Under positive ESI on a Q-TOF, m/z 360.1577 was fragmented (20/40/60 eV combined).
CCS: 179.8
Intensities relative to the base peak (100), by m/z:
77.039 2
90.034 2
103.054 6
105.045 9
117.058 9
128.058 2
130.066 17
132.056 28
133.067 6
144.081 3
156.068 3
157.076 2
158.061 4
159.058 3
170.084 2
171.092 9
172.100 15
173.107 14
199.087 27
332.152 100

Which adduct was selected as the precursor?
[M+H]+
So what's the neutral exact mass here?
359.1495
Give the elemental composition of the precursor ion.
C19H18N7O+
Which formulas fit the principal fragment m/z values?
199.087 C12H11N2O+, 173.107 C11H13N2+, 172.100 C11H12N2+, 171.092 C11H11N2+
Which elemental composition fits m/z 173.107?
C11H13N2+
Neutral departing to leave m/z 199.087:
C7H7N5
Marker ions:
77.039 = phenyl
Which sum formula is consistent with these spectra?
C19H17N7O
Equivalents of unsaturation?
15
Functional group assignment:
amide, benzene ring, pyrazole
Give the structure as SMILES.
Cc1cc(C)n(-c2ccc(C(=O)Nc3ccc(-n4cnnn4)cc3)cc2)n1
Annotated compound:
4-(3,5-dimethyl-1H-pyrazol-1-yl)-N-[4-(1H-1,2,3,4-tetrazol-1-yl)phenyl]benzamide
